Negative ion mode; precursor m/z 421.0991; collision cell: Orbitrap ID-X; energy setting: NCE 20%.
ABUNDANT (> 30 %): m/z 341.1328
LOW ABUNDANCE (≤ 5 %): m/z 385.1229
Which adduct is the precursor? [M+Cl]-
MolecularFormula: C20H22N2O4S
What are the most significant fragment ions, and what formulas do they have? 385.1229 C20H21N2O4S-; 341.1328 C19H21N2O2S-
What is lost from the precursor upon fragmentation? ClH (hydrogen chloride) to 385.1229
Compound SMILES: O=C(O)c1ccc(C(=O)NC2CCN(C(=O)CCc3ccccc3)CC2)s1
